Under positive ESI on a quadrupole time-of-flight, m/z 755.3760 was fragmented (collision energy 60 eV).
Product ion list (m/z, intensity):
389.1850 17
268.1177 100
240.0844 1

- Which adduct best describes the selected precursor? [2M+Na]+
- Anyone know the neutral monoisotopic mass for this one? 366.1943
- Composition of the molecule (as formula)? C22H26N2O3
